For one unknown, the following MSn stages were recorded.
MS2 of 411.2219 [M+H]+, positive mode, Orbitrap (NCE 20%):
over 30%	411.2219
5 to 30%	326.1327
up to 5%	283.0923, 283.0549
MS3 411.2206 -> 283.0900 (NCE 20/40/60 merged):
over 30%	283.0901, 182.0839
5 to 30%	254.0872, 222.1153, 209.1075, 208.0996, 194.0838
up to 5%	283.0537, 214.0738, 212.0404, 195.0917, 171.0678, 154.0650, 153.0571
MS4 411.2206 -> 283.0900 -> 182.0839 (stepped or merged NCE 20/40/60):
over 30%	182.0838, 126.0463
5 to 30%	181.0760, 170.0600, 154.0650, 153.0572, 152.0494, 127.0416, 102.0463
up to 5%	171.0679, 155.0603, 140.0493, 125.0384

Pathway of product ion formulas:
C23H31N4OS+ -(C7H16N2)-> C16H15N2OS+ -(C4H5OS)-> C12H10N2+
Q: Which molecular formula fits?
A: C23H30N4OS
Q: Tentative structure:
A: c1cc(-c2ccc(C(=O)NCCN3CCCCC3)cc2)cnc1N1CCSCC1
Q: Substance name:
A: N-[2-(PIPERIDIN-1-YL)ETHYL]-4-[6-(THIOMORPHOLIN-4-YL)PYRIDIN-3-YL]BENZAMIDE
